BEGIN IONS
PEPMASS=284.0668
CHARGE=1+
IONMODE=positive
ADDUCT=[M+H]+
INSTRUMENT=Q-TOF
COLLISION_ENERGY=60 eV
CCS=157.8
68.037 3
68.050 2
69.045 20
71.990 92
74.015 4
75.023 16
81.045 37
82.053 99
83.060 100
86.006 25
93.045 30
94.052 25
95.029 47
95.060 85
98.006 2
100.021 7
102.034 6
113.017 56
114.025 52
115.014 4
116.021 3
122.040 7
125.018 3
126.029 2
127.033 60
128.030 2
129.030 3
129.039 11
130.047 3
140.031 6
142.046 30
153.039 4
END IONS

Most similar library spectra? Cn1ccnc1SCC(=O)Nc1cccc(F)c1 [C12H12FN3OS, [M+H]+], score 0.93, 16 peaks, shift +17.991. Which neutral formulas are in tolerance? C12H11F2N3OS (+1.5 ppm), C7H6F5N7 (-3.4 ppm), C6H13F4N3O3S (-6.5 ppm), C13H12F2NO2P (+7.6 ppm); 36 CHNOPSFCl formulas within 10 ppm. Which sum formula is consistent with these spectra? C12H11F2N3OS. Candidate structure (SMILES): Cn1ccnc1SCC(=O)Nc1c(F)cccc1F.
